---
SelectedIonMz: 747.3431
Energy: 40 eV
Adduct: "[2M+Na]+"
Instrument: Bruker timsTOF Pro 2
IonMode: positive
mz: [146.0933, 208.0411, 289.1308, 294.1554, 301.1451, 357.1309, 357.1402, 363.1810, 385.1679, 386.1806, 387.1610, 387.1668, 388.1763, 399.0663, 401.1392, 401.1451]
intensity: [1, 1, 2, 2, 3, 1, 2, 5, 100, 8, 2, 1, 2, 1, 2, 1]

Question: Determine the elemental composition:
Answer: C18H26N4O2S
Question: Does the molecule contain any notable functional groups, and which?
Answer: sulfonamide, benzene ring, piperidine
Question: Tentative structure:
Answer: Cc1c(C)c(C)c(S(=O)(=O)N2CCCC(n3cncn3)C2)c(C)c1C
Question: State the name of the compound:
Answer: 1-(2,3,4,5,6-pentamethylbenzenesulfonyl)-3-(1H-1,2,4-triazol-1-yl)piperidine
